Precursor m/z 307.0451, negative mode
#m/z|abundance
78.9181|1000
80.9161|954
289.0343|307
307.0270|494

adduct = [M-H]-
formula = C14H17BrN2O
fragments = 289.0343 C14H14BrN2-
neutral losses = H2O (water) to 289.0343
groups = alcohol; tertiary amine; benzene ring; indole; pyrrolidine; aryl bromide
smiles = CN1CCCC1C(O)c1c[nH]c2ccc(Br)cc12
name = (S)-(5-bromo-1H-indol-3-yl)((R)-1-methylpyrrolidin-2-yl)methanol
instrument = Orbitrap ID-X
collision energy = NCE 20/45/60 merged
